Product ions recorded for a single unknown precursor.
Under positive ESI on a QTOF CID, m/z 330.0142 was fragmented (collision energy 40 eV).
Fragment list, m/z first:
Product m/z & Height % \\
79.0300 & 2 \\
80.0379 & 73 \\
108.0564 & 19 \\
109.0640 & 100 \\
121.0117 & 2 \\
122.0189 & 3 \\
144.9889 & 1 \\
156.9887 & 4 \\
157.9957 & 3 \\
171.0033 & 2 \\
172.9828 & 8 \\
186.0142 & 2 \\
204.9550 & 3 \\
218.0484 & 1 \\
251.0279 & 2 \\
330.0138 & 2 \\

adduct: [M+H]+
neutral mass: 329.0059
fragments: 108.0564 C5H6N3+; 80.0379 C4H4N2+
formula: C12H12ClN3O2S2
groups: aniline nitrogen, sulfonamide, thioether, benzene ring, aryl chloride
smiles: CSc1ccc(S(=O)(=O)N(C)c2cnccn2)cc1Cl
